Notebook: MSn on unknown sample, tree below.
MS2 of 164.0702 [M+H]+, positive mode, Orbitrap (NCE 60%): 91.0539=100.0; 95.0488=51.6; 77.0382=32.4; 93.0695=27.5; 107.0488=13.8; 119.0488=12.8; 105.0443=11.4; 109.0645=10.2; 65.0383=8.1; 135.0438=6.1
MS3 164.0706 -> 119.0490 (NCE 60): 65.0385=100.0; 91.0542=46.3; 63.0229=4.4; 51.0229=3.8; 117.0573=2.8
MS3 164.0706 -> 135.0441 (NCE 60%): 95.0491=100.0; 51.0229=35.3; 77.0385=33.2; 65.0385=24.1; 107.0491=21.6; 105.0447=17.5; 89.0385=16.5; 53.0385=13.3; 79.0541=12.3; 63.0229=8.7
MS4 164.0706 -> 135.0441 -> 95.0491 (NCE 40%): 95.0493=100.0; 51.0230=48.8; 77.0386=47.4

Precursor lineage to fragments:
C9H10NO2+ -(CH3NO)-> C8H7O+
C9H10NO2+ -(CH3N)-> C8H7O2+ -(C2O)-> C6H7O+
- Best-fit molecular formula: C9H9NO2
- Elucidated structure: O=C(O)c1ccc2c(c1)CNC2
- Which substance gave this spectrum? Isoindoline-5-carboxylic acid
